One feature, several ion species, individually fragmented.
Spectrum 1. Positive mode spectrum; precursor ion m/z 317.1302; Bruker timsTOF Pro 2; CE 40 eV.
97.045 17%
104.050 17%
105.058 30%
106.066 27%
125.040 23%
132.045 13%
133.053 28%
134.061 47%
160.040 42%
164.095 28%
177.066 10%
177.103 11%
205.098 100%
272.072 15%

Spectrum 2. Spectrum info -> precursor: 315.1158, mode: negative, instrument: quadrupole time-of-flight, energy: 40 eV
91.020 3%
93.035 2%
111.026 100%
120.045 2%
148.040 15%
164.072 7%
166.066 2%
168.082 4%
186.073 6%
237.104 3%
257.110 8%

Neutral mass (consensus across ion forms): 316.1229 from 317.1302 as [M+H]+; 316.1231 from 315.1158 as [M-H]-
formula: C17H17FN2O3
fragments: from the [M+H]+ precursor, 205.098 C11H13N2O2+, 160.040 C9H6NO2+, 133.053 C8H7NO+, 125.040 C7H6FO+, 105.058 C7H7N+
smiles: CCNC(=O)c1cccc(NC(=O)COc2ccccc2F)c1
name: N-ethyl-3-[2-(2-fluorophenoxy)acetamido]benzamide
